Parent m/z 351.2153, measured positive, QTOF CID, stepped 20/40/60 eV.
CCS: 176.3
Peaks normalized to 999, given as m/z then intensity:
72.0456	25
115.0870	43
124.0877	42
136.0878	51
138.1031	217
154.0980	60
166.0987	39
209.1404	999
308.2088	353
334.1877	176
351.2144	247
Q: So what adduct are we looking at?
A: [M+H]+
Q: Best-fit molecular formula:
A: C16H26N6O3
Q: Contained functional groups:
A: amide, urea, morpholine, pyrimidine
Q: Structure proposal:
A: CCCC(NC(N)=O)C(=O)N1CCOC(c2ccnc(N(C)C)n2)C1
Q: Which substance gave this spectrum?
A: [(2R)-1-{2-[2-(dimethylamino)pyrimidin-4-yl]morpholin-4-yl}-1-oxopentan-2-yl]urea
